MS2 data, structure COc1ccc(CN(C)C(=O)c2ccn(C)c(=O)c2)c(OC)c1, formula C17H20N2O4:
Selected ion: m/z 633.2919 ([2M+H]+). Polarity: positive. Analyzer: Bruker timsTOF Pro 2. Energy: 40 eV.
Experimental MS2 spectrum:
Dominant, over 30%	151.0744 / 317.1508
Intermediate, 5 to 30%	136.0398 / 151.0849 / 179.0815
Minor, up to 5%	96.0438 / 165.0654 / 179.0883
CCS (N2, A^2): 238.6
